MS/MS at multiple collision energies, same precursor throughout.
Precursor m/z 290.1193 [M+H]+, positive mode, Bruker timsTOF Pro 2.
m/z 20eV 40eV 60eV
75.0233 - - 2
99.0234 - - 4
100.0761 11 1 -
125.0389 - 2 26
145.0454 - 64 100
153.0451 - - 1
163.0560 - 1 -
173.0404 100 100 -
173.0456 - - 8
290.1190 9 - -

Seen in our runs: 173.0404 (C11H6FO+) tops the low-energy scan, 145.0454 (C10H6F+) tops the high-energy scan.
formula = C16H16FNO3
smiles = O=C(c1ccc(F)c2ccccc12)N1CC(O)CC1CO
name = (3S,5S)-1-(4-fluoronaphthalene-1-carbonyl)-5-(hydroxymethyl)pyrrolidin-3-ol
